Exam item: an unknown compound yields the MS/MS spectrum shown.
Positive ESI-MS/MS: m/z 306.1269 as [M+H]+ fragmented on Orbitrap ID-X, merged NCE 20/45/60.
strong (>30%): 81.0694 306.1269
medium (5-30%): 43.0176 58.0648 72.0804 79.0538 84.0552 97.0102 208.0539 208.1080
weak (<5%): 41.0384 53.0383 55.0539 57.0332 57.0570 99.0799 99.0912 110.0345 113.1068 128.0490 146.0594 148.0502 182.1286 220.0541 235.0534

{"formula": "C15H19N3O2S", "groups": "amide; thiophene; pyrazole", "smiles": "O=C(Cc1ccsc1)Nc1cnn(CC2CCCCO2)c1"}
